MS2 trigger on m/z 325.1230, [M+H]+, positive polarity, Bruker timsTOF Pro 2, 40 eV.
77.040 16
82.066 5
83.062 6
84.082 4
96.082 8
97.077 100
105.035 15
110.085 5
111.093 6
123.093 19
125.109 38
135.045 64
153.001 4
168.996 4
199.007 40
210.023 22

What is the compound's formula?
C15H20N2O4S
Indicative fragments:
105.035 = benzoyl; 77.040 = phenyl
Propose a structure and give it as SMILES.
COC(=O)c1ccccc1S(=O)(=O)N1CCN(C2CC2)CC1
